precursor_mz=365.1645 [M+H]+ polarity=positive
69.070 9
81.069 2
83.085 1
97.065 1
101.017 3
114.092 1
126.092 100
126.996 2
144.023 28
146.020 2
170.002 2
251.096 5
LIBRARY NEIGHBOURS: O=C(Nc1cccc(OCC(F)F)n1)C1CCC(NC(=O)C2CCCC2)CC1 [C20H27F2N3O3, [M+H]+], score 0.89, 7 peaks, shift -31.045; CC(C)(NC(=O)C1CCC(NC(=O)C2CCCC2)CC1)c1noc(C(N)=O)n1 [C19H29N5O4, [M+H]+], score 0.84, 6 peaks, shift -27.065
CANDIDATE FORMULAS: C17H24N4O3S (+0.9 ppm), C18H17FN8 (+3.3 ppm), C11H26F2N4O5S (-5.4 ppm), C11H24ClF3N6O2 (-8.0 ppm); 78 CHNOPSFCl formulas within 10 ppm
FORMULA: C17H24N4O3S
FRAGMENTS: 251.096 C11H15N4OS+; 144.023 C4H6N3OS+; 126.092 C7H12NO+; 69.070 C5H9+
RDBE: 8
GROUPS: amide, thiazole
SMILES: NC(=O)c1cnc(NC(=O)C2CCC(NC(=O)C3CCCC3)CC2)s1
INSTRUMENT: Bruker timsTOF Pro 2
COLLISION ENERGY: 40 eV
CCS: 188.8
